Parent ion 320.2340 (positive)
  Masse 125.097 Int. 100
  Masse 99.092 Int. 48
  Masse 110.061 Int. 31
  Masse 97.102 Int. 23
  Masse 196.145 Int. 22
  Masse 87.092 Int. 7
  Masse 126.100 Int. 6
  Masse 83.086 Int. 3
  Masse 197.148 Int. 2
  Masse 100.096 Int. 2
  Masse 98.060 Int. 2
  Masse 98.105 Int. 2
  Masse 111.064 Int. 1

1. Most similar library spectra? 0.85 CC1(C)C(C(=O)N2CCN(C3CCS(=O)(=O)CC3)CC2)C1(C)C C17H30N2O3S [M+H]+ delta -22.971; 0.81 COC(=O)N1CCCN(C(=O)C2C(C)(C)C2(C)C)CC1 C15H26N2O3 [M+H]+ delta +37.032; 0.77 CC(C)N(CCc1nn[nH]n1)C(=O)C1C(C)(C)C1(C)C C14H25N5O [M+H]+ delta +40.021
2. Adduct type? [M+H]+
3. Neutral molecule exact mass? 319.2260
4. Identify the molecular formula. C18H29N3O2
5. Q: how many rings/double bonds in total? 6
6. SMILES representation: Cc1nc(CN2CCN(C(=O)C3C(C)(C)C3(C)C)CC2)oc1C
7. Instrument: Bruker timsTOF Pro 2
8. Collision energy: 40 eV
9. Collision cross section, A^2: 179.8
